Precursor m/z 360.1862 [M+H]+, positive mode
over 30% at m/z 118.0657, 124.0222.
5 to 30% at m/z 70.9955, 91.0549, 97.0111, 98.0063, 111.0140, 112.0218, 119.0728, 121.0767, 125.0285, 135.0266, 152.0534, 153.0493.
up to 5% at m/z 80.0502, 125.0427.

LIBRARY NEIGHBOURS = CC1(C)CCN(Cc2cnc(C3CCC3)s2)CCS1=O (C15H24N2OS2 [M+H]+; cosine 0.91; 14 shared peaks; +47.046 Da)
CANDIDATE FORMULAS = C13H20F3N9 (-1.3 ppm), C18H25N5OS (+2.6 ppm), C14H30FNO6S (+3.2 ppm), C20H26ClN3O (+6.9 ppm); 48 CHNOPSFCl formulas within 10 ppm
FORMULA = C18H25N5OS
FRAGMENTS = 124.0222 C6H6NS+, 118.0657 C8H8N+, 112.0218 C5H6NS+
RDBE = 9
SMILES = CN1C(=O)CC(CNCc2cnc(C3CCC3)s2)C1c1cnn(C)c1
INSTRUMENT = Bruker timsTOF Pro 2
COLLISION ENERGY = 60 eV
CCS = 185.3
